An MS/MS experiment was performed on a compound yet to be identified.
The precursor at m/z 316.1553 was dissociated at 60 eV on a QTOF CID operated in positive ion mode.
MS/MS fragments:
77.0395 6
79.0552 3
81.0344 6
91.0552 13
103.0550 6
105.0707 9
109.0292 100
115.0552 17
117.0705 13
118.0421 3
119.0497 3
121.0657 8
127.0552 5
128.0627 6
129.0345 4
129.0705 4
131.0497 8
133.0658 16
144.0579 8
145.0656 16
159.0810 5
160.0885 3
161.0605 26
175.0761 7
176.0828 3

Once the [M+H]+ adduct is accounted for, M = 316.1553 - 1.0073 = 315.1480 Da.
Against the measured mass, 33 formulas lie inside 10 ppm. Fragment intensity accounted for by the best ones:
C11H21N7O2S +0.9 ppm, 97%
C18H21NO4 +3.1 ppm, 99%
C12H22N5O3P +6.3 ppm, 97%
C11H18FN7O3 +8.0 ppm, 97%
Tied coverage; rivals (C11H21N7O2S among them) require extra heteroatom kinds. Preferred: C18H21NO4, +3.1 ppm, RDBE 9.
My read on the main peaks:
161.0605 C10H9O2+, loss of C8H13NO2
145.0656 C10H9O+, loss of C8H13NO3
133.0658 C9H9O+, loss of C9H13NO3
115.0552 C9H7+, loss of C9H15NO4
109.0292 C6H5O2+, loss of C12H17NO2
Fragment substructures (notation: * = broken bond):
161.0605 *C(*)Cc1cc(OC)cc(OC)c1
109.0292 *C(=O)c1occc1C
Solution: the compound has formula C18H21NO4 and SMILES C1C(Cc2cc(OC)cc(OC)c2)CN1C(=O)c1occc1C.
